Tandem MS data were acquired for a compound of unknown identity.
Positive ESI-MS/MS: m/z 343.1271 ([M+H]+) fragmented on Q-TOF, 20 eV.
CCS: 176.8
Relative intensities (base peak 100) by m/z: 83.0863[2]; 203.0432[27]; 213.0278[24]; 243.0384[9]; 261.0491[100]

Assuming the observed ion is [M+H]+, M is 343.1271 - 1.0073 = 342.1198 Da.
formula_candidates=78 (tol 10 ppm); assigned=C16H17F3N2O3; error=+2.0 ppm; rdbe=8
Peak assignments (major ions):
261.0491 C10H8F3N2O3+, loss of C6H10
243.0384 C10H6F3N2O2+, loss of C6H12O
213.0278 C9H4F3N2O+, loss of C7H14O2
203.0432 C8H6F3N2O+, loss of C8H12O2
Cleavage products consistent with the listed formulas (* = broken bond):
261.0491 *OCC(=O)Nc1cccc2oc(C(F)(F)F)nc12
243.0384 *CC(=O)Nc1cccc2oc(C(F)(F)F)nc12
203.0432 *Nc1cccc2oc(C(F)(F)F)nc12
The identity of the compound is O=C(COC1CCCCC1)Nc1cccc2oc(C(F)(F)F)nc12, formula C16H17F3N2O3.
